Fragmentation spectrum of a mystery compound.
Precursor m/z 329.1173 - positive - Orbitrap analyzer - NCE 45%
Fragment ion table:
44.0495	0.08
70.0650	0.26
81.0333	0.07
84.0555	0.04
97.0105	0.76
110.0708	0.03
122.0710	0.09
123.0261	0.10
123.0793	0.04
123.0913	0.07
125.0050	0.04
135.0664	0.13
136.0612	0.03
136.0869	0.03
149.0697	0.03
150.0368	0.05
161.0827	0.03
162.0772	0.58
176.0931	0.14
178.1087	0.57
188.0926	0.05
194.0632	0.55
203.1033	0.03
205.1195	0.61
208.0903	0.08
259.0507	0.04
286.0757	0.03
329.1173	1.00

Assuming [M+H]+, subtracting the adduct gives 329.1173 - 1.0073 = 328.1100 Da for the neutral.
For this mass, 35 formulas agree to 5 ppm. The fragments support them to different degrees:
C12H14F2N6O3 +1.5 ppm, 66%
C15H16N6OS -1.8 ppm, 99%
C10H16F4N6S +2.1 ppm, 53%
C14H20N2O5S +2.2 ppm, 45%
C15H13FN6O2 +4.9 ppm, 64%
m/z 97.0105 fits C5H5S+ from C15H16N6OS but has no sub-formula in C12H14F2N6O3.
Note: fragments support C15H16N6OS best. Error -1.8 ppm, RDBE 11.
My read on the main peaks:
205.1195 C9H13N6+, loss of C6H4OS
194.0632 C10H12NOS+, loss of C5H5N5
178.1087 C8H12N5+, loss of C7H5NOS
176.0931 C8H10N5+, loss of C7H7NOS
162.0772 C7H8N5+, loss of C8H9NOS
97.0105 C5H5S+, loss of C10H12N6O
70.0650 C4H8N+, loss of C11H9N5OS
The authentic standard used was 2-(THIOPHEN-2-YL)-1-(4-{[1,2,4]TRIAZOLO[4,3-B]PYRIDAZIN-7-YL}PIPERAZIN-1-YL)ETHAN-1-ONE, C15H16N6OS, SMILES c1ccsc1CC(=O)N1CCN(c2cnn3cnnc3c2)CC1.
